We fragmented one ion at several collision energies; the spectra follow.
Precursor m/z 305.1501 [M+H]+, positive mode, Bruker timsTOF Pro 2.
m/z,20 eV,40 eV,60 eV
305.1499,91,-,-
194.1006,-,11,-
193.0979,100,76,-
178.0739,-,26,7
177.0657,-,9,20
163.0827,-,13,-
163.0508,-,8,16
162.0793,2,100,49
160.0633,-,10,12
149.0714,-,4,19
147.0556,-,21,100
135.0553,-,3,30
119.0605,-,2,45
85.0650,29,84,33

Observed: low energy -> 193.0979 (C10H13N2O2+) base peak; high energy -> 147.0556 (C8H7N2O+) base peak.
formula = C16H20N2O4
smiles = COc1ccc(Cc2noc(C3OCCC3C)n2)cc1OC
